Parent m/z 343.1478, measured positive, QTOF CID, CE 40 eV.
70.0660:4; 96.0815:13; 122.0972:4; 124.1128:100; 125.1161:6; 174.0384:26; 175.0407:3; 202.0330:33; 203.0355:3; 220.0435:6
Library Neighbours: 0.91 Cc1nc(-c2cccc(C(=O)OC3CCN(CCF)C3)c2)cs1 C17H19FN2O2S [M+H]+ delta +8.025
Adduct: [M+H]+
Formula: C19H22N2O2S
Precursor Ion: C19H23N2O2S+
Diagnostic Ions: 70.0660 = pyrrolinium (proline/pyrrolidine immonium)
Smiles: Cc1nc(-c2cccc(C(=O)OC3CCN4CCCC4C3)c2)cs1
